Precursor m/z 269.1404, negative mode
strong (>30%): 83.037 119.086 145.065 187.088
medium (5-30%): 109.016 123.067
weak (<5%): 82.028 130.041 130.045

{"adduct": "[M-H]-", "neutral_mass": "270.1481", "formula": "C15H18N4O", "fragments": "145.065 C10H9O-; 123.067 C5H7N4-; 119.086 C9H11-; 109.016 C3HN4O-; 83.037 C2H3N4-", "name": "N-(4-cyclopropyl-4H-1,2,4-triazol-3-yl)-2-(2,5-dimethylphenyl)acetamide", "smiles": "Cc1ccc(C)c(CC(=O)Nc2nncn2C2CC2)c1", "instrument": "Bruker timsTOF Pro 2", "collision_energy": "40 eV", "ccs": "166.9"}
